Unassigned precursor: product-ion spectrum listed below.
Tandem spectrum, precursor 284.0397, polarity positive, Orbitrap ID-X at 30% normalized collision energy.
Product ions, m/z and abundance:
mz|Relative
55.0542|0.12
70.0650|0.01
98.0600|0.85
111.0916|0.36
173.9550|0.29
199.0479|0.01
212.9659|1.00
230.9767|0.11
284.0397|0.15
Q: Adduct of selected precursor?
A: [M+H]+
Q: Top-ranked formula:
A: C11H14BrN3O
Q: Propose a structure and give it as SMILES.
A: CN(C(=O)N1CCCC1)c1ccc(Br)cn1
